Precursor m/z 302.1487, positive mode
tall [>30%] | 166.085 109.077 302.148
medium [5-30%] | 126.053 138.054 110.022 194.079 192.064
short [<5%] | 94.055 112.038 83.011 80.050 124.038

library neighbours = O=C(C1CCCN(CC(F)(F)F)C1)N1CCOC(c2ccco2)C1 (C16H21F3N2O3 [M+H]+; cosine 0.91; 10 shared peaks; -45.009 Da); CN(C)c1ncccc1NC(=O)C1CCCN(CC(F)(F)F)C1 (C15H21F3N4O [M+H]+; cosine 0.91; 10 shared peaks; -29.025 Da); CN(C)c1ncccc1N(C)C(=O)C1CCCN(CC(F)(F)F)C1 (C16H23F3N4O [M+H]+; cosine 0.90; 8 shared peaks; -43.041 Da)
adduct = [M+H]+
formula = C14H18F3N3O
precursor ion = C14H19F3N3O+
fragments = 194.079 C8H11F3NO+; 192.064 C8H9F3NO+; 166.085 C7H11F3N+; 138.054 C5H7F3N+; 126.053 C4H7F3N+; 112.038 C3H5F3N+; 110.022 C3H3F3N+
smiles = CN(C(=O)C1CCCN(CC(F)(F)F)C1)c1cccnc1
name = N-methyl-N-(pyridin-3-yl)-1-(2,2,2-trifluoroethyl)piperidine-3-carboxamide
instrument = Bruker timsTOF Pro 2
collision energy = stepped 20/40/60 eV
